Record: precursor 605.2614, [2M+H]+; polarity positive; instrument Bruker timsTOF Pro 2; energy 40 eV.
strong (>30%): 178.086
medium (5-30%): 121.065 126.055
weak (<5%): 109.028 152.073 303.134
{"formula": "C16H18N2O4", "fragments": "178.086 C10H12NO2+, 126.055 C6H8NO2+, 121.065 C8H9O+, 109.028 C6H5O2+", "smiles": "c1(C(C)NC(=O)c2ccc(C)o2)ccc(OCC(N)=O)cc1"}
